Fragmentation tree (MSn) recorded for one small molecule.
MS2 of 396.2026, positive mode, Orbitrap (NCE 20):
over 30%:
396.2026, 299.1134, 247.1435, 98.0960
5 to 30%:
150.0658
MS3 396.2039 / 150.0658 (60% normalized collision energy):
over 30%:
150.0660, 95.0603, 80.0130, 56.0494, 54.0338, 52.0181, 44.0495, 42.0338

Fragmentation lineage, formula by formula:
C21H26N5O3+, minus C14H18N2O2 gives C7H8N3O+
{"adduct": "[M+H]+", "formula": "C21H25N5O3", "smiles": "Cc1cn2nc(OCC3CCN(C(=O)c4noc5c4CCCC5)CC3)ccc2n1"}
